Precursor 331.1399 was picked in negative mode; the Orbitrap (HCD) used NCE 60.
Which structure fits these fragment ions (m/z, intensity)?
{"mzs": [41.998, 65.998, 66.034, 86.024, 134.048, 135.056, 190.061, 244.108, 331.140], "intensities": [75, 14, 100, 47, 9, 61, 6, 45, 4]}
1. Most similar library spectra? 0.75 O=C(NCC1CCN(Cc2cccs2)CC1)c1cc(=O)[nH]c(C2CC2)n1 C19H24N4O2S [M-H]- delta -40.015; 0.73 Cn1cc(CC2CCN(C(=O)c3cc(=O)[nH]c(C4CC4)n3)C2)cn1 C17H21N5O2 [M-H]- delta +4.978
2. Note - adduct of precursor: [M-H]-
3. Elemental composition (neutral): C16H20N4O4
4. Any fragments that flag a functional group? 41.998 = cyanate
5. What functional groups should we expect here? amide, carbamate, piperidine, pyrimidine
6. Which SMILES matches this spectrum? O=C(c1cc(=O)[nH]c(C2CC2)n1)N1CCC(N2CCOC2=O)CC1
